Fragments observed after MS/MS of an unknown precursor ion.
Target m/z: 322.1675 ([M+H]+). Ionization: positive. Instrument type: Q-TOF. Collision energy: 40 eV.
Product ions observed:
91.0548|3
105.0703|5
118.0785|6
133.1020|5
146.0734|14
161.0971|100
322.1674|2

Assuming [M+H]+, what neutral mass results? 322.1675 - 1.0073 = 321.1602 Da.
formula_candidates=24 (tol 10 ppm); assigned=C18H19N5O; error=+3.9 ppm; rdbe=12
Here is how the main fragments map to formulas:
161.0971 C11H13O+, loss of C7H7N5
133.1020 C10H13+, loss of C8H7N5O
118.0785 C9H10+, loss of C9H10N5O
Substructure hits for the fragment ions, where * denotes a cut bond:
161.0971 *C(=O)c1ccc(C(C)(C)C)cc1
133.1020 *c1ccc(C(C)(C)C)cc1
In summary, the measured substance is CC(C)(C)c1ccc(C(=O)Nc2cnn(-c3ncccn3)c2)cc1, of composition C18H19N5O.
